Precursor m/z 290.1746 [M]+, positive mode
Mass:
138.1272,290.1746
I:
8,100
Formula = C17H24NO3+
Name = Methylhomatropine
Smiles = C[N+]1(C)C2CCC1CC(OC(=O)C(O)c1ccccc1)C2
Instrument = Orbitrap ID-X
Collision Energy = 20% (normalized)
